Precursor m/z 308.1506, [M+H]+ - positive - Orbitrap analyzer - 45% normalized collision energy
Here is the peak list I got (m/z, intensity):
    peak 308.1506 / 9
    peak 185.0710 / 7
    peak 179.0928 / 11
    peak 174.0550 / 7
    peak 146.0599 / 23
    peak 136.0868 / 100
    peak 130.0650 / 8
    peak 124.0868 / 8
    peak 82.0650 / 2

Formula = C17H17N5O
Groups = amide, benzene ring, pyridine
Smiles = O=C(NCc1nnc2n1CCCC2)c1ccc2ccccc2n1
